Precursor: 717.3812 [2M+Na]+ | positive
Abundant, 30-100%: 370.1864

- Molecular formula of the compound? C17H25N5O3
- Which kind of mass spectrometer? Bruker timsTOF Pro 2
- Energy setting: 60 eV
- Collision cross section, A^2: 271.5
